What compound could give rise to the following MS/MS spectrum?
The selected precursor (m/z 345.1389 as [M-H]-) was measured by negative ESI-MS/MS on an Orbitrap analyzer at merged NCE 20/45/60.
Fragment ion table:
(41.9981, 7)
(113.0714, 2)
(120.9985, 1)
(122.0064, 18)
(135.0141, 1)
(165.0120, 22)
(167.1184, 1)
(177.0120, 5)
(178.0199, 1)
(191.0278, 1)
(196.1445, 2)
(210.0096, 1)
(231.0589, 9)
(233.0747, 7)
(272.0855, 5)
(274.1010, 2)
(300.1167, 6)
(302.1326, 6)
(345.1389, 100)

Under [M-H]-, neutral M equals 345.1389 + 1.0073 = 346.1462 Da.
Mass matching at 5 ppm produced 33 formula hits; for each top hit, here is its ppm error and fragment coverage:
C17H22N4O2S -0.5 ppm, 99%
C11H21F3N4O5 -0.7 ppm, 80%
C14H23FN4O3S -3.8 ppm, 84%
C10H19FN10OS +4.0 ppm, 86%
Looks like C17H22N4O2S is the answer: fragments fit, -0.5 ppm, RDBE 9.
MS2 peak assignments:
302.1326 C16H20N3OS-, loss of isocyanic acid (CHNO)
300.1167 C16H18N3OS-, loss of formamide (or NH3 + CO) (CH3NO)
233.0747 C12H13N2OS-, loss of C5H8N2O
231.0589 C12H11N2OS-, loss of C5H10N2O
165.0120 C7H5N2OS-, loss of C10H16N2O
122.0064 C6H4NS-, loss of C11H17N3O2
41.9981 CNO-, loss of C16H21N3OS; cyanate
Rough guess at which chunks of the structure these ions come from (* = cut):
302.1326 *C1CCCN1C1CCN(C(=O)c2cc3ccsc3[nH]2)CC1
300.1167 *C1CCCN1C1CCN(C(=O)c2cc3ccsc3[nH]2)CC1
233.0747 *C1CCN(C(=O)c2cc3ccsc3[nH]2)CC1
231.0589 *C1CCN(C(=O)c2cc3ccsc3[nH]2)CC1
Record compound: 1-(1-{6H-thieno[2,3-b]pyrrole-5-carbonyl}piperidin-4-yl)pyrrolidine-2-carboxamide [C17H22N4O2S] NC(=O)C1CCCN1C1CCN(C(=O)c2cc3ccsc3[nH]2)CC1
